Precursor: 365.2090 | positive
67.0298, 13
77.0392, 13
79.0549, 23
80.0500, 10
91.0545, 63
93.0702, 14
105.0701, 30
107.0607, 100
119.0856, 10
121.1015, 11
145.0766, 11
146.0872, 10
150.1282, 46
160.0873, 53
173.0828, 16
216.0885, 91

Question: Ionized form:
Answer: [M+H]+
Question: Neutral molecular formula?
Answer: C20H24N6O
Question: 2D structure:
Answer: Cc1cc(C)nc(-n2nccc2NC(=O)N2CC3C4C=CC(CC4)C3C2)n1
Question: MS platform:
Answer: Bruker timsTOF Pro 2
Question: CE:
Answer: 60 eV
Question: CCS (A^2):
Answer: 189.9
